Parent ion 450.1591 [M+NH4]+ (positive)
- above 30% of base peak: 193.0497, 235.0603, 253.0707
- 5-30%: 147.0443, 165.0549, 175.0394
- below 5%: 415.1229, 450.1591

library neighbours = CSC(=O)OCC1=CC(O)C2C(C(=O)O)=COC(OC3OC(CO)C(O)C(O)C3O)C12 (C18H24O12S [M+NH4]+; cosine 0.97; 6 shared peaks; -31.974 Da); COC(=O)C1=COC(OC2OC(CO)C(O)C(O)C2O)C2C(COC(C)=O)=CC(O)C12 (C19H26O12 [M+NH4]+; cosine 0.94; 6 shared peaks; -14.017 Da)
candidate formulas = C21H22F2N4S2 (-0.3 ppm), C13H24F4O11 (-0.5 ppm), C18H24O12 (-3.5 ppm); 123 CHNOPSFCl formulas within 5 ppm
formula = C18H24O12
precursor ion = C18H28NO12+
rdbe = 7
class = Prenol lipids / Terpene glycosides
np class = Terpenoids / Monoterpenoids / Iridoids monoterpenoids
groups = carboxylic acid; ester; alcohol; glycoside
smiles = CC(=O)OCC1=CC(O)C2C(C(=O)O)=COC(OC3OC(CO)C(O)C(O)C3O)C12
name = Asperulosidic acid
reported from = Morinda citrifolia, Morinda elliptica and others
instrument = Orbitrap ID-X
collision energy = NCE 15%
